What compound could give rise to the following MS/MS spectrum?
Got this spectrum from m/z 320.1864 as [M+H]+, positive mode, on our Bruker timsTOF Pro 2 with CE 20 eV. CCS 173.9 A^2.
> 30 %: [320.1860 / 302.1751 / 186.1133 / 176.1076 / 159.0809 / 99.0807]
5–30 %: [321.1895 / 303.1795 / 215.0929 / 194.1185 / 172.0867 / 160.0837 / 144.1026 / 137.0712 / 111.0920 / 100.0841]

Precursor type [M+H]+; M(neutral) = 320.1864 - 1.0073 = 319.1791 Da.
How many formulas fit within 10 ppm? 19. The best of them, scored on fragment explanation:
C11H25N7O2S +0.2 ppm, 59%
C19H21N5 -1.8 ppm, 62%
C18H25NO4 +2.4 ppm, 79%
C16H22FN5O -5.4 ppm, 70%
C18H26ClN3 -7.5 ppm, 62%
Highest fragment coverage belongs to C18H25NO4, which deviates by +2.4 ppm and has RDBE 7.
Product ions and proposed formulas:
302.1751 C18H24NO3+, loss of water (H2O)
194.1185 C11H16NO2+, loss of C7H10O2
186.1133 C9H16NO3+, loss of C9H10O
176.1076 C11H14NO+, loss of C7H12O3
159.0809 C11H11O+, loss of C7H15NO3
144.1026 C7H14NO2+, loss of C11H12O2
99.0807 C6H11O+, loss of C12H15NO3
The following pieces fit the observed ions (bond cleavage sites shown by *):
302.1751 *C1CC(c2cccc(OC)c2)N(C(=O)C2OC(C)CC2C)C1
194.1185 *N1CC(O)CC1c1cccc(OC)c1
186.1133 *C(O)CN(*)C(=O)C1OC(C)CC1C
176.1076 *C1CC(c2cccc(OC)c2)N(*)C1
Identification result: 1-(3,5-dimethyloxolane-2-carbonyl)-5-(3-methoxyphenyl)pyrrolidin-3-ol (C18H25NO4) with SMILES COc1cccc(C2CC(O)CN2C(=O)C2OC(C)CC2C)c1.
